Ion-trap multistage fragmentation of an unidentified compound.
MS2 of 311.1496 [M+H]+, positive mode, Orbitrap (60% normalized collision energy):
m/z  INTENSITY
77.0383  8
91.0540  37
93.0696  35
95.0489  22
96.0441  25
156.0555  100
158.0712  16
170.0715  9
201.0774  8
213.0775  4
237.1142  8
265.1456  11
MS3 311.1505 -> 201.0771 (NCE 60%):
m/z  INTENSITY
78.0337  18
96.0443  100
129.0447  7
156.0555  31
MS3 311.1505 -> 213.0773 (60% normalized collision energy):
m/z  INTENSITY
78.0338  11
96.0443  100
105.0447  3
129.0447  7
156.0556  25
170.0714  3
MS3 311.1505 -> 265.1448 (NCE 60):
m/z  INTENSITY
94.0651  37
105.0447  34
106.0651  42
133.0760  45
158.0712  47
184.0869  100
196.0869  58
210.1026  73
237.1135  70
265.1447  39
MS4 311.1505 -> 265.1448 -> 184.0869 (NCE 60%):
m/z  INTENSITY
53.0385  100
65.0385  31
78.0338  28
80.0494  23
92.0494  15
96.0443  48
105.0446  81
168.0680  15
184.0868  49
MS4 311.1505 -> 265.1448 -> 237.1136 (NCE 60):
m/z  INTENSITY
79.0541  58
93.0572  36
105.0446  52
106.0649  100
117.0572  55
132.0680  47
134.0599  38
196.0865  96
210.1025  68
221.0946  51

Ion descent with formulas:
C17H19N4O2+ -(C7H10O)-> C10H9N4O+
C17H19N4O2+ -(C6H10O)-> C11H9N4O+
C17H19N4O2+ -(CH2O2)-> C16H17N4+ -(C5H7N)-> C11H10N3+
C17H19N4O2+ -(CH2O2)-> C16H17N4+ -(C2H4)-> C14H13N4+
- What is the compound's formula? C17H18N4O2
- What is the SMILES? O=C(c1ccnc(-c2ccccn2)n1)N1CCC2CCC(O)C21
